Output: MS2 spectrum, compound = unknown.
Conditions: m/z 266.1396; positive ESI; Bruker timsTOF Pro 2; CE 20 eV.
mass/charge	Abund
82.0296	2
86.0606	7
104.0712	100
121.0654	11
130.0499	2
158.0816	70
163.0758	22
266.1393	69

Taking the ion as [M+H]+, the neutral mass is 266.1396 - 1.0073 = 265.1323 Da.
Tolerance 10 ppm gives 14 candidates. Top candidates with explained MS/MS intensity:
C7H19N7O2S +0.9 ppm, 95%
C14H19NO4 +3.5 ppm, 100%
C7H16FN7O3 +9.3 ppm, 100%
Rather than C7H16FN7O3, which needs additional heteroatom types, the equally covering C14H19NO4 is selected (+3.5 ppm, RDBE 6).
Fragment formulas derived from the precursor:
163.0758 C10H11O2+, loss of C4H9NO2
158.0816 C7H12NO3+, loss of C7H8O
121.0654 C8H9O+, loss of C6H11NO3
104.0712 C4H10NO2+, loss of C10H10O2
86.0606 C4H8NO+, loss of C10H12O3
Explained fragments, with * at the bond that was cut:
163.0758 *C(=O)CCOc1cccc(C)c1
158.0816 *CCC(=O)N1CC(O)(CO)C1
121.0654 *COc1cccc(C)c1
104.0712 *N1CC(O)(CO)C1
This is 1-[3-hydroxy-3-(hydroxymethyl)azetidin-1-yl]-3-(3-methylphenoxy)propan-1-one (C14H19NO4): Cc1cccc(OCCC(=O)N2CC(O)(CO)C2)c1
